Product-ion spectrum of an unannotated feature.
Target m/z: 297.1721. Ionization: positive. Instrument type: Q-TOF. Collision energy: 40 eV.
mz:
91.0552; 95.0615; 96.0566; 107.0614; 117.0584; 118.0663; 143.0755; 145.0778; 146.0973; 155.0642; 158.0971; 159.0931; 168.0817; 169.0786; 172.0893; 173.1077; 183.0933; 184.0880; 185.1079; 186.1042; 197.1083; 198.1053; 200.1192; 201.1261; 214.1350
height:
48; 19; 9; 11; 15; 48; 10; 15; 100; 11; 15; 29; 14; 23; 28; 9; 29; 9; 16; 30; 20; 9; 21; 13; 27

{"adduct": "[M+H]+", "neutral_mass": "296.1637", "precursor_ion": "C17H21N4O+", "fragments": "186.1042 C11H12N3+; 183.0933 C12H11N2+; 172.0893 C10H10N3+; 159.0931 C10H11N2+; 91.0552 C7H7+", "formula": "C17H20N4O", "rdbe": "10", "name": "5-ethyl-N-[(5-methyl-1,2-oxazol-3-yl)methyl]-1-(2-methylphenyl)-1H-pyrazol-4-amine", "smiles": "C(Nc1cnn(-c2ccccc2C)c1CC)c1cc(C)on1"}
